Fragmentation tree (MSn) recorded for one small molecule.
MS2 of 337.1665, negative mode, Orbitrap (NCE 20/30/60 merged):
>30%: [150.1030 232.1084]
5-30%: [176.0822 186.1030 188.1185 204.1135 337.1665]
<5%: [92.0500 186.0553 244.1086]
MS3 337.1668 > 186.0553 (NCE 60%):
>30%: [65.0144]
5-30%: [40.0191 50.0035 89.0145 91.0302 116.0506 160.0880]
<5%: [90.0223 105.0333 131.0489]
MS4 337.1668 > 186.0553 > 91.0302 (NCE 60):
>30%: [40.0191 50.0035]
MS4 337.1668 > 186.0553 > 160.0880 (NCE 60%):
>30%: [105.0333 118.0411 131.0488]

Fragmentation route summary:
C19H21N4O2- -(C8H13N3)-> C11H8NO2-
Which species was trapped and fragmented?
[M-H]-
From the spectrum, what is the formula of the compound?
C19H22N4O2
Annotated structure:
O=C(Nc1cc(C2CCCC2)[nH]n1)C1CC(=O)N(c2ccccc2)C1
What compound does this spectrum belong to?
N-(5-cyclopentyl-1H-pyrazol-3-yl)-5-oxo-1-phenylpyrrolidine-3-carboxamide
